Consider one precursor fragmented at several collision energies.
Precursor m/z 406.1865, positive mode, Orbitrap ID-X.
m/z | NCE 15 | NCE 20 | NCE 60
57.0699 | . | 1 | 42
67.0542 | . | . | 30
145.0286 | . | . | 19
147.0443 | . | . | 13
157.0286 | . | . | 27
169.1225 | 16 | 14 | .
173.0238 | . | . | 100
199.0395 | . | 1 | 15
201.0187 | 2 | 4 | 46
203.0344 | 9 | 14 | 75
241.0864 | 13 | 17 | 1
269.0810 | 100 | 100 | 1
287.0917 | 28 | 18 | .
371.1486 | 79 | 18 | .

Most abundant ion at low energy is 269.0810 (C16H13O4+); at high energy it is 173.0238 (C10H5O3+).
Which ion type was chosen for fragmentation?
[M+NH4]+
Assign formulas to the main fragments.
371.1486 C21H23O6+; 287.0917 C16H15O5+; 269.0810 C16H13O4+; 241.0864 C15H13O3+; 203.0344 C11H7O4+; 201.0187 C11H5O4+; 199.0395 C12H7O3+; 173.0238 C10H5O3+
Formula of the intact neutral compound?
C21H24O7
Into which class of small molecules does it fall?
Coumarins and derivatives / Furanocoumarins
Substance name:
Heraclenol 2'-O-isovalerate
Structure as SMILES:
CC(C)CC(=O)OC(COc1c2occc2cc2ccc(=O)oc12)C(C)(C)O
